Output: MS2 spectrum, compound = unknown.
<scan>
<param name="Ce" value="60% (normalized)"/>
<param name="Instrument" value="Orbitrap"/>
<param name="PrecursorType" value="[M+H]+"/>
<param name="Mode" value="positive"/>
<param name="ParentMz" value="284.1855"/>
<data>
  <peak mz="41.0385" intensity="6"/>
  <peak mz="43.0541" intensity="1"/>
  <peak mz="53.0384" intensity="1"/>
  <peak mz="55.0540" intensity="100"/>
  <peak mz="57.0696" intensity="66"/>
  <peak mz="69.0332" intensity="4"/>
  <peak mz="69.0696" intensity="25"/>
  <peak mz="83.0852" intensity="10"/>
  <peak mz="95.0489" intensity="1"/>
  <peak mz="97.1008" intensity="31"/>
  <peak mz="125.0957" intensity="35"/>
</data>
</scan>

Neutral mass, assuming [M+H]+: 284.1855 - 1.0073 = 283.1782 Da.
A 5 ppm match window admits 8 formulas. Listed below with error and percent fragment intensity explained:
C15H25NO4 -0.5 ppm, 100%
C8H25N7O2S -2.9 ppm, 85%
C9H26N5O3P +3.2 ppm, 85%
C16H26FNS +4.3 ppm, 86%
Note: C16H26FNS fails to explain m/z 125.0957, but C15H25NO4 accounts for it as C8H13O+.
Top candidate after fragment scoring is C15H25NO4 at -0.5 ppm with RDBE 4.
Interpreting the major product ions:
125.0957 C8H13O+, loss of C7H13NO3
97.1008 C7H13+, loss of C8H13NO4
83.0852 C6H11+, loss of C9H15NO4
69.0696 C5H9+, loss of C10H17NO4
57.0696 C4H9+, loss of C11H17NO4; butyl cation
55.0540 C4H7+, loss of C11H19NO4
41.0385 C3H5+, loss of C12H21NO4
Fragment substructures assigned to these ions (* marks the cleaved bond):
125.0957 *C(=O)C1C(C)(C)C1(C)C
97.1008 *C1C(C)(C)C1(C)C
All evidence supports C15H25NO4 with the connectivity COC(=O)C1(NC(=O)C2C(C)(C)C2(C)C)CCOCC1.
